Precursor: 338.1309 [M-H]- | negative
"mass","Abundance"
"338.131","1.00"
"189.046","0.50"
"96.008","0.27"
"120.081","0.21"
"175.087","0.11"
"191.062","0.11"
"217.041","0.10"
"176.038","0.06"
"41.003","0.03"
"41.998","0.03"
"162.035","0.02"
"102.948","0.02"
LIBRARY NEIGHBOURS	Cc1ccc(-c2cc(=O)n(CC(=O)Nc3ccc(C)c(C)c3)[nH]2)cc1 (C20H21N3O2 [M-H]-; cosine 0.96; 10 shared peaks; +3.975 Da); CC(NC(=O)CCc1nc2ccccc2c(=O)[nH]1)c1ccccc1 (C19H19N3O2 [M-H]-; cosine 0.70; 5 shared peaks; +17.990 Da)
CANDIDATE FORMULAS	C19H18FN3O2 (-0.4 ppm), C12H18FN9S (-2.4 ppm), C22H17N3O (+3.0 ppm), C15H27Cl2NO3 (+4.1 ppm); 27 CHNOPSFCl formulas within 5 ppm
FORMULA	C19H18FN3O2
PRECURSOR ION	C19H17FN3O2-
DIAGNOSTIC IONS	41.998 = cyanate
NAME	N-(2,5-DIMETHYLPHENYL)-2-[3-(4-FLUOROPHENYL)-5-OXO-2,5-DIHYDRO-1H-PYRAZOL-1-YL]ACETAMIDE
SMILES	Cc1ccc(C)c(NC(=O)Cn2[nH]c(-c3ccc(F)cc3)cc2=O)c1
INSTRUMENT	Orbitrap ID-X
COLLISION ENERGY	merged NCE 20/45/60
